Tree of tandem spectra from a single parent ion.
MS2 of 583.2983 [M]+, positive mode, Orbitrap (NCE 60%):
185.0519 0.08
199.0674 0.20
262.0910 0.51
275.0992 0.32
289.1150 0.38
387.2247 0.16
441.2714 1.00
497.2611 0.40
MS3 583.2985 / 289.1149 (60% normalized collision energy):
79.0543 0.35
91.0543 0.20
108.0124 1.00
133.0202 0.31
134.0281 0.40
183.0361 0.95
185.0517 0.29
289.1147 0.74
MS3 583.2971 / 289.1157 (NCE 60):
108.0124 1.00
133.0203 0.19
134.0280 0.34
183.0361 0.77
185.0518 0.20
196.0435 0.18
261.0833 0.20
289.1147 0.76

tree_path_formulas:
C37H44O4P+, minus C17H26O4 gives C20H18P+
C37H44O4P+, minus C17H26O4 gives C20H18P+
What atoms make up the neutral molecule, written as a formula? C37H44O4P+. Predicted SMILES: c1ccc([P+](CCCCCCCCCCC2=C(C)C(=O)C(OC)=C(OC)C2=O)(c2ccccc2)c2ccccc2)cc1. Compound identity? mitoquinone.
